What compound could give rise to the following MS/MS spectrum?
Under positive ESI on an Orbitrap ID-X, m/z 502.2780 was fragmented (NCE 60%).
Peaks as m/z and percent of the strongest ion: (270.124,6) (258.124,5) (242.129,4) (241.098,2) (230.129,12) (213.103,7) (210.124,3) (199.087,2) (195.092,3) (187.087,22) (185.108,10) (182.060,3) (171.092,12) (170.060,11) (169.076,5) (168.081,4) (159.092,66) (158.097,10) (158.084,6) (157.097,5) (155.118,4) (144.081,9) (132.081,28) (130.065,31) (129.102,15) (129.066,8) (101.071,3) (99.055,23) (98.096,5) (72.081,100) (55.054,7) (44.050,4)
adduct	[M+NH4]+
neutral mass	484.2434
diagnostic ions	159.092 = tryptophan immonium, 130.065 = indolylmethyl (quinolinium), 72.081 = valine immonium
formula	C24H32N6O5
rdbe	12
class	Carboxylic acids and derivatives / Amino acids, peptides, and analogues
groups	lactam; benzene ring; indole
smiles	CC1NC(=O)C(Cc2c[nH]c3ccccc23)NC(=O)C(C)NC(=O)CNC(=O)C(C(C)C)NC1=O
